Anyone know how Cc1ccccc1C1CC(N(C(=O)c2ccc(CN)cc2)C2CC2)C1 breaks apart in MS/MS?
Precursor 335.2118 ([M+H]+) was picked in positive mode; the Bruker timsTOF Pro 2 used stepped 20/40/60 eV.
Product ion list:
dominant (>30%) | 134.061
intermediate (5-30%) | 89.039; 105.034; 105.071; 106.067; 130.079; 145.102; 335.213
Ion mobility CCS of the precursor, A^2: 189.7
